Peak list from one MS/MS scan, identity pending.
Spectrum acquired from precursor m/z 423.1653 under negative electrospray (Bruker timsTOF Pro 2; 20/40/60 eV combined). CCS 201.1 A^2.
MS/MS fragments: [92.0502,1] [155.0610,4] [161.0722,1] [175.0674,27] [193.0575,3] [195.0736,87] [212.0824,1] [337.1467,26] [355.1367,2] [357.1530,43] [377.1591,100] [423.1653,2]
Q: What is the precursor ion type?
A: [M+HCOO]-
Q: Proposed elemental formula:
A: C19H21F3N4O
Q: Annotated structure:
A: Cc1nc2c(c(C(F)(F)F)n1)CC(C(=O)NCCNc1ccccc1)CC2
